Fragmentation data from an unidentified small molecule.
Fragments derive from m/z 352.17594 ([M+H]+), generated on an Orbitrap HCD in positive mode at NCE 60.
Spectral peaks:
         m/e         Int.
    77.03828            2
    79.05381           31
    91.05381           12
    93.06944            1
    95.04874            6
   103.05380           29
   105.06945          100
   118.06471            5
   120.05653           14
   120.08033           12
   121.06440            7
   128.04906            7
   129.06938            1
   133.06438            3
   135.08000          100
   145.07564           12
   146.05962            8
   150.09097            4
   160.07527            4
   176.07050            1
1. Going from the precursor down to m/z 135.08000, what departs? C10H11N5O
2. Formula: C19H21N5O2
3. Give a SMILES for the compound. COc1ccc(CCNC(=O)C(Cc2ccccc2)n2cnnn2)cc1
